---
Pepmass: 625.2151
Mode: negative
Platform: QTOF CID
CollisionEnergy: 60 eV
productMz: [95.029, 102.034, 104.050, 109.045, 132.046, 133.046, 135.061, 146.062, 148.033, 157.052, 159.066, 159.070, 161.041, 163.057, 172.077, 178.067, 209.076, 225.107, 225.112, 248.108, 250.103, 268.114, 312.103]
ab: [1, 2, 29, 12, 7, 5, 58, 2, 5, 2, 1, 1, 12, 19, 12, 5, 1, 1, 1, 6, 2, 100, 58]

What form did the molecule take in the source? [2M-H]-
Molecule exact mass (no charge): 313.1114
Empirical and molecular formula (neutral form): C18H16FNO3
What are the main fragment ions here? 268.114 C17H15FNO-, 172.077 C11H10NO-, 163.057 C10H8FO-, 135.061 C9H8F-, 104.050 C7H6N-
Elucidated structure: O=C(O)c1cccc(CNC(=O)C2CC2c2ccc(F)cc2)c1
